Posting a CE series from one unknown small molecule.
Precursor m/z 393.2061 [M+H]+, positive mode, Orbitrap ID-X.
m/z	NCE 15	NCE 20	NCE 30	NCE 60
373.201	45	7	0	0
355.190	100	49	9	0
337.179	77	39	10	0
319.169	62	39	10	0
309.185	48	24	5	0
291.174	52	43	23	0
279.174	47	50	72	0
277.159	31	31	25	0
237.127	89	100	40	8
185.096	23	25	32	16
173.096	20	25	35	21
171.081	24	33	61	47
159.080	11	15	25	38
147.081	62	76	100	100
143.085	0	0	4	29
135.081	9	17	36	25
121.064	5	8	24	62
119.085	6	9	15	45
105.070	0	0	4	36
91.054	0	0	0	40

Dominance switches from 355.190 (C22H27O4+) to 147.081 (C10H11O+) across the collision energy range.
1. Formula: C22H29FO5
2. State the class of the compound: Steroids and steroid derivatives / Hydroxysteroids
3. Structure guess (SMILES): CC1CC2C3CCC4=CC(=O)C=CC4(C)C3(F)C(O)CC2(C)C1(O)C(=O)CO
